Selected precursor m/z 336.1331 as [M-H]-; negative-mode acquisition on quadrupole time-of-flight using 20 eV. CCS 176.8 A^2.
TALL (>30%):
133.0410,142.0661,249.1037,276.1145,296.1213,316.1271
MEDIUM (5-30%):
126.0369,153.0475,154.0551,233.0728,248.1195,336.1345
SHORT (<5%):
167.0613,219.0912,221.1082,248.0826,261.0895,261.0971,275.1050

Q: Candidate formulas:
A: C17H18F3N3O (+0.5 ppm), C12H24FN5OS2 (-0.8 ppm), C9H22F3N5O3S (+2.5 ppm), C13H25FN3O2PS (+4.3 ppm); 50 CHNOPSFCl formulas within 10 ppm
Q: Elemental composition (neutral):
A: C17H18F3N3O
Q: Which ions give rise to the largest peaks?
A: 316.1271 C17H16F2N3O-; 296.1213 C17H15FN3O-; 276.1145 C17H14N3O-; 249.1037 C16H13N2O-; 142.0661 C10H8N-
Q: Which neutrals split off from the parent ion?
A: FH (hydrogen fluoride) to 316.1271
Q: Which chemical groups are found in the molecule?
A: amide, tertiary amine, nitrile, benzene ring, pyrrolidine, trifluoromethyl
Q: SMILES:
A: CN1CC(C(=O)NC2(c3cccc(C#N)c3)CC2)C(C(F)(F)F)C1
